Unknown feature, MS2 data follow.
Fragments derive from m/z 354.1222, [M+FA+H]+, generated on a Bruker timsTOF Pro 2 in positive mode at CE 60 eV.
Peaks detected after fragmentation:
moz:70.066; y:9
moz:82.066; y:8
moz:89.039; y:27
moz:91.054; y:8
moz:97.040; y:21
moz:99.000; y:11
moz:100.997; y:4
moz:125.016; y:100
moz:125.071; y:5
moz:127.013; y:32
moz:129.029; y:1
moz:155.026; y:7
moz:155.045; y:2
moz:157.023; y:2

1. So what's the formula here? C13H17N5O2S
2. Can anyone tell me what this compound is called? methyl 1-{1-[(1,3-thiazol-5-yl)methyl]piperidin-4-yl}-1H-1,2,3-triazole-4-carboxylate
3. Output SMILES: COC(=O)c1cn(C2CCN(Cc3cncs3)CC2)nn1
